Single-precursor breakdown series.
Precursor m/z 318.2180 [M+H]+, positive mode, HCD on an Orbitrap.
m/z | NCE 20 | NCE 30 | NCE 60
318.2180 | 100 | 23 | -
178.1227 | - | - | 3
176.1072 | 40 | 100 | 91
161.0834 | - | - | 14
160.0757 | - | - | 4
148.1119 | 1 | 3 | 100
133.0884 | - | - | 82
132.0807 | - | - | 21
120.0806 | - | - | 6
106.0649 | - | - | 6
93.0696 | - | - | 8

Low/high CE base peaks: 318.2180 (C18H28N3O2+) / 148.1119 (C10H14N+).
fragments: 176.1072 C11H14NO+, 161.0834 C10H11NO+, 148.1119 C10H14N+, 133.0884 C9H11N+, 132.0807 C9H10N+
formula: C18H27N3O2
smiles: CCc1nc(C(C)C)ccc1C(=O)N1CCCN(C(C)=O)CC1
